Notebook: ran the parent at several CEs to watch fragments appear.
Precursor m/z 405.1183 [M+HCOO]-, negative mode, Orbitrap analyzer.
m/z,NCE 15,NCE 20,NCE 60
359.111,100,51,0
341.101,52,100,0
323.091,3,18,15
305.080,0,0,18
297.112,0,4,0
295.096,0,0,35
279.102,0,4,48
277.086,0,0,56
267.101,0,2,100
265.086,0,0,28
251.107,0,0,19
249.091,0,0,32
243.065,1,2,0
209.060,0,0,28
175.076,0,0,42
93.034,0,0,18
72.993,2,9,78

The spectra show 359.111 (C19H19O7-) as the strongest signal at low energy, with 267.101 (C17H15O3-) taking its place at high energy.
Formula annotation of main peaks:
359.111 C19H19O7-; 341.101 C19H17O6-; 323.091 C19H15O5-; 305.080 C19H13O4-; 295.096 C18H15O4-; 279.102 C18H15O3-; 277.086 C18H13O3-; 267.101 C17H15O3-
Based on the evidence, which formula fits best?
C19H20O7
Enter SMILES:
CC1CC(=O)C2C(O)(C1)CC(O)C13OC21C(=O)c1cccc(O)c1C3O
